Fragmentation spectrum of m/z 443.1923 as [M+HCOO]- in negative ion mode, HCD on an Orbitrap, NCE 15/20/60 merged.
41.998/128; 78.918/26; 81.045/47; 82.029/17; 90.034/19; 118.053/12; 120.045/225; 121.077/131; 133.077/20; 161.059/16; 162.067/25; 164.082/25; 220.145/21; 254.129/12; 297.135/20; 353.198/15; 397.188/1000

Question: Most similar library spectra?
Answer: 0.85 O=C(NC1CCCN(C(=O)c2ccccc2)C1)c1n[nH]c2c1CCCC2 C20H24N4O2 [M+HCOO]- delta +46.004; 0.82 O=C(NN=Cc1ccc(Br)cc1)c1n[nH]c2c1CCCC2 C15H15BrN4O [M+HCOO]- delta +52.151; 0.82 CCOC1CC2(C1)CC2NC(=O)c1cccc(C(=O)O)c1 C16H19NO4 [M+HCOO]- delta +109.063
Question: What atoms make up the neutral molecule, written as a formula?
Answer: C21H26N4O4
Question: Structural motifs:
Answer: carboxylic acid, amide, lactam, benzene ring, pyrazole
Question: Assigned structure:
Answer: Cn1cc(C2C(CNC(=O)c3cccc(C(=O)O)c3)CC(=O)N2C(C)(C)C)cn1
Question: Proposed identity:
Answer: rac-3-({[(2R,3S)-1-tert-butyl-2-(1-methyl-1H-pyrazol-4-yl)-5-oxopyrrolidin-3-yl]methyl}carbamoyl)benzoic acid
